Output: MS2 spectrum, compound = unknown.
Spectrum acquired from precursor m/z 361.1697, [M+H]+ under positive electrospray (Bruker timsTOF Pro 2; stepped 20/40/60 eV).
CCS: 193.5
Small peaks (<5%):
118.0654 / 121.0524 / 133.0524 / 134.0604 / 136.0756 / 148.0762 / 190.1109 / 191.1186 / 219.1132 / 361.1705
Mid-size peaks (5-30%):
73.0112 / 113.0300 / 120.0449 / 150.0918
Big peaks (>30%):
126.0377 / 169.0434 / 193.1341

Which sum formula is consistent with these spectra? C18H24N4O2S
Groups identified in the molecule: methoxy, aniline nitrogen, urea, benzene ring, piperazine, thiazole
Candidate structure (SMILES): COc1ccccc1N1CCN(C(=O)NCCc2ncc(C)s2)CC1
